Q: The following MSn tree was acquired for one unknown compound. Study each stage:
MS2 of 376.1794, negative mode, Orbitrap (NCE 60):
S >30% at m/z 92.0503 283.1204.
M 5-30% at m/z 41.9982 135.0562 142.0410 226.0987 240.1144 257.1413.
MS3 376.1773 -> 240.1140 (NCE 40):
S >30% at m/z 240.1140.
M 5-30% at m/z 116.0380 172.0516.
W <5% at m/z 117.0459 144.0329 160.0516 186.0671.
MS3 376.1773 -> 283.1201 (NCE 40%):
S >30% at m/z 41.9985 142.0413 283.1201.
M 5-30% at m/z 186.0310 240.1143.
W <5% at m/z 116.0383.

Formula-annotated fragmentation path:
C21H22N5O2- -(C7H8N2O)-> C14H14N3O-
adduct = [M-H]-
formula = C21H23N5O2
smiles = C1CN(C(=O)c2ccc3nc[nH]c3c2)CCC1Cn1nc2c(cc1=O)CCC2
